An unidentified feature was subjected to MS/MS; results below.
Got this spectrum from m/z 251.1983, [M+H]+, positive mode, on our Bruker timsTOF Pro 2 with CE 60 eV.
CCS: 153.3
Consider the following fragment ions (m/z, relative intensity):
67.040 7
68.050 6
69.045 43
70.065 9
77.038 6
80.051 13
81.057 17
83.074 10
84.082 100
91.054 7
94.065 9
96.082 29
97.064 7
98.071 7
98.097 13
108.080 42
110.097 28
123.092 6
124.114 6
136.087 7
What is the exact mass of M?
250.1906
Assign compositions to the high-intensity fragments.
108.080 C7H10N+; 96.082 C6H10N+; 84.082 C5H10N+
Note: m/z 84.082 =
C5H10N+
From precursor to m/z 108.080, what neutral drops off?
C5H13N5
Identify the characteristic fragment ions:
84.082 = tetrahydropyridinium (piperidine type), 70.065 = pyrrolinium (proline/pyrrolidine immonium)
What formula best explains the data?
C12H22N6
Name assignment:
1-[(2-methyl-2H-1,2,3,4-tetrazol-5-yl)methyl]-4-(pyrrolidin-1-yl)piperidine
Proposed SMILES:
Cn1nnc(CN2CCC(N3CCCC3)CC2)n1
